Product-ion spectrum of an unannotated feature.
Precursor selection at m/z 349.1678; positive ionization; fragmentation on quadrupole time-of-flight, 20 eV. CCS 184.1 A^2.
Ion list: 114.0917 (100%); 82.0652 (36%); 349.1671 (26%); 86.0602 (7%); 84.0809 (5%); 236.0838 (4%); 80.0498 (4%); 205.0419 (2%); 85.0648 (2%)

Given [M+H]+, one obtains M = 349.1678 - 1.0073 = 348.1605 Da.
Taking C17H21FN4O3 from the 59 candidates at 10 ppm (+2.2 ppm error, RDBE 9).
Candidate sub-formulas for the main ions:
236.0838 C11H11FN3O2+, loss of C6H11NO
114.0917 C6H12NO+, loss of C11H10FN3O2
86.0602 C4H8NO+, loss of C13H14FN3O2
84.0809 C5H10N+, loss of C12H12FN3O3; tetrahydropyridinium (piperidine type)
82.0652 C5H8N+, loss of C12H14FN3O3
Putative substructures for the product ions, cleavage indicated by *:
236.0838 *N(C)C(=O)c1nn(-c2ccc(F)cc2)cc1O
114.0917 *C1CCN(OC)CC1
84.0809 *C1CCN(*)CC1
82.0652 *C1CCN(*)CC1
Hence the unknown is c1(C(=O)N(C)C2CCN(OC)CC2)nn(-c2ccc(F)cc2)cc1O, corresponding to C17H21FN4O3.
